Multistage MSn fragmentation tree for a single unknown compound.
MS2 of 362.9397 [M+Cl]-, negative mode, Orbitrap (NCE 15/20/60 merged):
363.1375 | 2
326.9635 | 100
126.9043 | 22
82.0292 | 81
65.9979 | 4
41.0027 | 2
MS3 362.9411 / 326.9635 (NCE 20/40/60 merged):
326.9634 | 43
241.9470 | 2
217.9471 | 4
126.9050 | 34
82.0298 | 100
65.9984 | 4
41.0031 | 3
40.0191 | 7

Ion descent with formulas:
C11H9ClIN2O2-, minus ClH gives C11H8IN2O2-
Q: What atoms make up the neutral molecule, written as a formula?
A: C11H9IN2O2
Q: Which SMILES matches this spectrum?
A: Cc1oncc1C(=O)Nc1ccc(I)cc1
